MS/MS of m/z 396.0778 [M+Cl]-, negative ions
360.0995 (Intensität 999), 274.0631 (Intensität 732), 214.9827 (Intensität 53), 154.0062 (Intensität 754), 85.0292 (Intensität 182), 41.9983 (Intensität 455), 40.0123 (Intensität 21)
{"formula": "C19H20ClNO4", "fragments": "360.0995 C19H19ClNO4-; 274.0631 C15H13ClNO2-; 154.0062 C7H5ClNO-; 85.0292 C4H5O2-; 41.9983 CNO-", "diagnostic_ions": "41.9983 = cyanate", "class": "Benzene and substituted derivatives / Phenoxyacetic acid derivatives", "smiles": "CC(C)(Oc1ccc(CCNC(=O)c2ccc(Cl)cc2)cc1)C(=O)O", "name": "bezafibrate", "instrument": "Orbitrap ID-X, MSn scans merged into one pseudo-MS2", "collision_energy": "merged NCE 15/20/40/60"}
